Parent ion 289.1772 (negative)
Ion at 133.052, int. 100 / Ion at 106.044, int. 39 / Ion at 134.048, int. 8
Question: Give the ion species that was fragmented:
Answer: [M-H]-
Question: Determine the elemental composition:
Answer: C14H22N6O
Question: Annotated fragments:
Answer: 134.048 C5H4N5-; 133.052 C6H5N4-
Question: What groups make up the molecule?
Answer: tertiary amine
Question: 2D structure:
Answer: Cc1nnc2ccc(NCC3(N(C)C)CCOCC3)nn12
Question: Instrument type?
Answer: Bruker timsTOF Pro 2
Question: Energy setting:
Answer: 60 eV
Question: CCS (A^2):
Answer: 174.2
